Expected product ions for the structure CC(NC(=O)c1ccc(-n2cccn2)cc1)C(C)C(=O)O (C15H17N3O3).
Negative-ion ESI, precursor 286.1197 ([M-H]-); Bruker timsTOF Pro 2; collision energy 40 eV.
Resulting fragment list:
S (30-100%): 186.066 / 143.061. M (5-30%): 142.052 / 73.029. W (0-5%): 286.117 / 212.085 / 144.069.
CCS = 174.5
